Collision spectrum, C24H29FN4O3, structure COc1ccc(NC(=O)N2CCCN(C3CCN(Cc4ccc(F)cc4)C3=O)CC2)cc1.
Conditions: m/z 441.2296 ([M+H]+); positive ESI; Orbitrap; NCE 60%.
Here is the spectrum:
<peaks>
56.049 = 3
58.065 = 38
70.065 = 4
72.080 = 14
84.080 = 19
86.096 = 13
98.084 = 6
109.045 = 100
125.071 = 5
127.123 = 98
138.071 = 14
219.129 = 5
221.108 = 5
221.145 = 6
233.109 = 10
235.124 = 13
249.140 = 11
262.135 = 6
290.130 = 4
292.182 = 16
</peaks>
